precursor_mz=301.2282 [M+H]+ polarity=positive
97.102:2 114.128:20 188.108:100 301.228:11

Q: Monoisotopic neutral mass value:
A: 300.2202
Q: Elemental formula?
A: C19H28N2O
Q: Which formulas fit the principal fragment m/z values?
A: 188.108 C12H14NO+; 114.128 C7H16N+
Q: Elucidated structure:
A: C1CCN(c2cccc(C(C)NCC3CCCCC3)c2)C1=O
Q: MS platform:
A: Bruker timsTOF Pro 2
Q: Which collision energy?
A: 20 eV
Q: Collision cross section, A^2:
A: 179.9
